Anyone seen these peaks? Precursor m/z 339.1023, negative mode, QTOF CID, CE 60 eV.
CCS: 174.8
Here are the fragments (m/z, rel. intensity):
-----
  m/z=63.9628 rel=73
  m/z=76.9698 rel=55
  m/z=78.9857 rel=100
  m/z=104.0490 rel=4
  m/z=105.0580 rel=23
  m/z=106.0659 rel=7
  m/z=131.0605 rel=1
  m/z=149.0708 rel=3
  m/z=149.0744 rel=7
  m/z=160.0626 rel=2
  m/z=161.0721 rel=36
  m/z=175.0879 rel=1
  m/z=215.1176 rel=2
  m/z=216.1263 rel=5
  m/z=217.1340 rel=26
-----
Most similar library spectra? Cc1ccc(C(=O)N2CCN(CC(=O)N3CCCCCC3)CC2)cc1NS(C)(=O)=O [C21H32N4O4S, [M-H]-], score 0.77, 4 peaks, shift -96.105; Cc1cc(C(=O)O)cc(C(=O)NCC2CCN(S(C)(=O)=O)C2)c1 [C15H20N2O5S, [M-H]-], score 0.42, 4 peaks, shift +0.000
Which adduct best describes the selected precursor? [M-H]-
Neutral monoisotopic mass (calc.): 340.1093
Give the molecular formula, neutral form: C15H20N2O5S
Product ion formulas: 217.1340 C13H17N2O-, 161.0721 C9H9N2O-, 78.9857 CH3O2S-, 76.9698 CHO2S-, 63.9628 O2S-
Mass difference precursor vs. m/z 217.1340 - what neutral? C2H2O4S
Proposed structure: N1(C(=O)c2ccc(C)c(NS(C)(=O)=O)c2)CCCC(C(=O)O)C1
